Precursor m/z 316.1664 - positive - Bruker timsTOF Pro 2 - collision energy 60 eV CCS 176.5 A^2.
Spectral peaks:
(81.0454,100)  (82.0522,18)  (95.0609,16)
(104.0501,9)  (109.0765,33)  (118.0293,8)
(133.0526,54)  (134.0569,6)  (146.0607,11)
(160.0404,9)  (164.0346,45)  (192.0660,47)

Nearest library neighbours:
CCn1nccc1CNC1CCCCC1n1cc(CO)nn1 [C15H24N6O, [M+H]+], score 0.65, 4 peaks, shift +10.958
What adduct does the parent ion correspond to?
[M+H]+
Exact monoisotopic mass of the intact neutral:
315.1583
Formulas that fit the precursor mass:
C12H24F3N3OS (-0.3 ppm), C15H26NO4P (-2.6 ppm), C17H21N3O3 (+2.6 ppm); 33 CHNOPSFCl formulas within 10 ppm
Based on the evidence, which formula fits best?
C17H21N3O3
What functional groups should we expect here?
ester; aniline nitrogen; benzene ring; pyrazole
Candidate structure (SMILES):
CCOC(=O)c1ccc2c(c1)N(Cc1ccnn1CC)CCO2
